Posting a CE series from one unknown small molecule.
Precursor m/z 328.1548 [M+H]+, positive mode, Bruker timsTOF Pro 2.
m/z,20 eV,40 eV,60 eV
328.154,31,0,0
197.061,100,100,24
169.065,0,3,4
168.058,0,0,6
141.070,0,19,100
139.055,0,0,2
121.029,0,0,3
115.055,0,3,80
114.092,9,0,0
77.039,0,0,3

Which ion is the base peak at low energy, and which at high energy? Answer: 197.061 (C13H9O2+) and 141.070 (C11H9+), respectively.
{"fragments": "197.061 C13H9O2+; 141.070 C11H9+", "formula": "C19H21NO4", "smiles": "COC1CC(CO)N(C(=O)c2ccc(Oc3ccccc3)cc2)C1"}
